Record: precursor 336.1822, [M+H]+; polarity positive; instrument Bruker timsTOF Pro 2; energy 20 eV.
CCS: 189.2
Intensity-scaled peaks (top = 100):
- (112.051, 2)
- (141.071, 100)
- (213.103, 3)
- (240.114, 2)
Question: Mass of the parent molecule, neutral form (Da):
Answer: 335.1746
Question: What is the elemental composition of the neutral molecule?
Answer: C19H21N5O
Question: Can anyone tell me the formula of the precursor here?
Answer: C19H22N5O+
Question: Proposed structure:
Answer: c1ccc(CN(C(=O)Cn2cnnn2)C2CCCC2)c2ccccc12
